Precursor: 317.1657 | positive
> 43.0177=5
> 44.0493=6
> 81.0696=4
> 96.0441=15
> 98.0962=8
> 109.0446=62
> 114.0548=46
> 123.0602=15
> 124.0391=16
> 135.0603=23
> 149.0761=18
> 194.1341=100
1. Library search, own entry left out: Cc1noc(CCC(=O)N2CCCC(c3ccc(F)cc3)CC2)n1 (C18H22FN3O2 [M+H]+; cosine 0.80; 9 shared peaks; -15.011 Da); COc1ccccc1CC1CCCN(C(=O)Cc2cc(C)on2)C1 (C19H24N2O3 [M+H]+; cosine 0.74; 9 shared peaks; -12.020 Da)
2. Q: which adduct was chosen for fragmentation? [M+H]+
3. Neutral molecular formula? C18H21FN2O2
4. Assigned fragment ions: 194.1341 C12H17FN+; 149.0761 C10H10F+; 135.0603 C9H8F+; 124.0391 C6H6NO2+; 123.0602 C8H8F+; 109.0446 C7H6F+; 98.0962 C6H12N+; 96.0441 C5H6NO+
5. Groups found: amide; benzene ring; aryl fluoride
6. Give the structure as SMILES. Cc1cc(CC(=O)N2CCCC(c3ccc(F)cc3)CC2)no1
7. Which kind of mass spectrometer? Orbitrap ID-X
8. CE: NCE 45
